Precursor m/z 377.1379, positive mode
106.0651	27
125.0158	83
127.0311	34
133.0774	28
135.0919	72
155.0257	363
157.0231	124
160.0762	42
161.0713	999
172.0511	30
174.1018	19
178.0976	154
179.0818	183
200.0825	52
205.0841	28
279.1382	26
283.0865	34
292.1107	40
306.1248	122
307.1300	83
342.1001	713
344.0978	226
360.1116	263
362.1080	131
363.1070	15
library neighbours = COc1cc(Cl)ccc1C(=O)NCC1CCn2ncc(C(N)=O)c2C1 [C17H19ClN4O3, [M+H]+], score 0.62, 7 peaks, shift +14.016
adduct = [M+H]+
formula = C18H21ClN4O3
groups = amide; methoxy; benzene ring; pyrazole; aryl chloride
smiles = c1nn2c(c1C(N)=O)CC(CNC(=O)Cc1c(Cl)cccc1OC)CC2
name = 5-{[2-(2-chloro-6-methoxyphenyl)acetamido]methyl}-4H,5H,6H,7H-pyrazolo[1,5-a]pyridine-3-carboxamide
instrument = Bruker timsTOF Pro 2
collision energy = 40 eV
ccs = 182.9
